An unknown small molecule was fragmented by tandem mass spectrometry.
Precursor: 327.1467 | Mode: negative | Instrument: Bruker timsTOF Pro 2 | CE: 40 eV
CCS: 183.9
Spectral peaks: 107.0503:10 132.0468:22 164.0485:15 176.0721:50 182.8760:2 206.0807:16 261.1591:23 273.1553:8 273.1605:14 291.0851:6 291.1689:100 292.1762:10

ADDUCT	[M+Cl]-
FORMULA	C16H24N2O3
SMILES	Cc1cccc(C(=O)NC(CO)CN2CCCCC2)c1O
NAME	2-hydroxy-N-[1-hydroxy-3-(piperidin-1-yl)propan-2-yl]-3-methylbenzamide
